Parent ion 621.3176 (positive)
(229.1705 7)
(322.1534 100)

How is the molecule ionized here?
[2M+Na]+
Based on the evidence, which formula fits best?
C17H21N3O2
Calculate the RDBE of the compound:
9
Proposed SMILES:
CCc1ccc(-c2noc(C(=O)N3CCC(C)CC3)n2)cc1
MS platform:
Bruker timsTOF Pro 2
Energy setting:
40 eV
CCS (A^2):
252.2
